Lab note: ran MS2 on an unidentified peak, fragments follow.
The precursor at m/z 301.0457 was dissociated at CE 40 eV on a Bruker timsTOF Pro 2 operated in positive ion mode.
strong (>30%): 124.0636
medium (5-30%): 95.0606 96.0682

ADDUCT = [M+H]+
NEUTRAL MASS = 300.0380
PRECURSOR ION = C12H11F2N2O3S+
FRAGMENTS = 124.0636 C6H8N2O+, 96.0682 C5H8N2+, 95.0606 C5H7N2+
FORMULA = C12H10F2N2O3S
GROUPS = phenol, aniline nitrogen, sulfonamide, benzene ring, pyridine, aryl fluoride
SMILES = Cc1ccc(NS(=O)(=O)c2c(F)cccc2F)c(O)n1
NAME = 2,6-difluoro-N-(2-hydroxy-6-methylpyridin-3-yl)benzene-1-sulfonamide
